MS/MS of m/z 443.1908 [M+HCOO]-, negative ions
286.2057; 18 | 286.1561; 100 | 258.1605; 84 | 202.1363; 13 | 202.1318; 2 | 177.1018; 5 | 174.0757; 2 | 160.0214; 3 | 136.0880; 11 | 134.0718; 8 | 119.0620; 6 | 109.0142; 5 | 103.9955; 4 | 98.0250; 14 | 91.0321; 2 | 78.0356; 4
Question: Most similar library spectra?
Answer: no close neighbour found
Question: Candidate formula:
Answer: C19H25F3N4O2
Question: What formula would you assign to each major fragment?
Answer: 286.1561 C16H20N3O2-, 258.1605 C15H20N3O-, 177.1018 C10H13N2O-, 136.0880 C7H10N3-, 134.0718 C7H8N3-, 119.0620 C7H7N2-, 103.9955 C3F2NO-, 98.0250 C4H4NO2-
Question: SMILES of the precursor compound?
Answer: C1C(C(=O)NC2CCCc3cn(C4CCCC4)nc32)CC(=O)N1CC(F)(F)F
Question: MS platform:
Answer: Bruker timsTOF Pro 2
Question: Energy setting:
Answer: 60 eV
Question: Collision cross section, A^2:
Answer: 202.8
